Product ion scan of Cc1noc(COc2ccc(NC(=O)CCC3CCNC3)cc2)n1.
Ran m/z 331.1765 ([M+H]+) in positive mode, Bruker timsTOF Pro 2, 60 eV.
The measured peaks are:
[67.0416 = 8 (C4H5N+) / 77.0386 = 2 (C6H5+) / 80.0496 = 9 (C5H6N+) / 82.0653 = 100 (C5H8N+) / 108.0445 = 4 (C6H6NO+) / 109.0527 = 7 / 126.0918 = 4 (C7H12NO+)]
